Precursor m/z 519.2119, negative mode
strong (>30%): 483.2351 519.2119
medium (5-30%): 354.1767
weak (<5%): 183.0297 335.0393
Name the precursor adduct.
[M+Cl]-
Formulas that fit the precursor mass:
C19H41ClN6O2S2 (+0.8 ppm), C24H32N6O5 (-1.9 ppm), C18H37ClN6O7 (+2.6 ppm), C35H32O2 (+4.7 ppm); 101 CHNOPSFCl formulas within 5 ppm
Molecular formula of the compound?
C24H32N6O5
Observed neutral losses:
ClH (hydrogen chloride) to 483.2351
What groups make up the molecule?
lactam; benzene ring; indole
SMILES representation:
CC1NC(=O)CNC(=O)C(C(C)C)NC(=O)C(C)NC(=O)C(Cc2c[nH]c3ccccc23)NC1=O
MS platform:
Orbitrap ID-X
Energy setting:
20% (normalized)
